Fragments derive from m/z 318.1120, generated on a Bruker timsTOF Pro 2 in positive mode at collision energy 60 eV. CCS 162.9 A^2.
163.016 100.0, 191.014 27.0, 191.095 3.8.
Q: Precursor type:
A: [M+H-H2O]+
Q: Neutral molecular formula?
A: C15H17F4NO3
Q: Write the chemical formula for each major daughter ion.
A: 163.016 C7H3F4+
Q: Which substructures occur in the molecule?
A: amide, alcohol, methoxy, benzene ring, piperidine, trifluoromethyl, aryl fluoride
Q: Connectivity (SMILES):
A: COCC1(O)CCN(C(=O)c2cc(C(F)(F)F)ccc2F)CC1
